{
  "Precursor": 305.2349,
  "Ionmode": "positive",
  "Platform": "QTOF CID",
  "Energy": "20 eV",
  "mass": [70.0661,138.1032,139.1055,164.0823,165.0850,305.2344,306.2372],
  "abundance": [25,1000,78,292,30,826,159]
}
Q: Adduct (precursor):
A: [M+H]+
Q: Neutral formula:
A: C17H28N4O
Q: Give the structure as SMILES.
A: CC1CCC(C)(CNC(=O)N2CCC(n3cccn3)C2)CC1
